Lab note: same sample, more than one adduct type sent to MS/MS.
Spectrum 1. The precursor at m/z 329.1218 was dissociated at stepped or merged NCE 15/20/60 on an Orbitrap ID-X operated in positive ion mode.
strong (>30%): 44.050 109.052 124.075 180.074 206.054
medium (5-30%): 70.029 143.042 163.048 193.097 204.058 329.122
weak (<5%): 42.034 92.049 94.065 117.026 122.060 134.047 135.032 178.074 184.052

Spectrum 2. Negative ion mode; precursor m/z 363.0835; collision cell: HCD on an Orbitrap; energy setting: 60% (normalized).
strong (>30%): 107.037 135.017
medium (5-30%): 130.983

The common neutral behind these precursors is 328.1145 from 329.1218 as [M+H]+; 328.1141 from 363.0835 as [M+Cl]-.
FORMULA: C14H15F3N4O2
FRAGMENTS: from the [M+H]+ precursor, 206.054 C7H7F3N3O+, 193.097 C10H13N2O2+, 180.074 C6H9F3N3+, 124.075 C7H10NO+, 44.050 C2H6N+
SMILES: COc1cccc(NC(=O)NCCn2ccc(C(F)(F)F)n2)c1
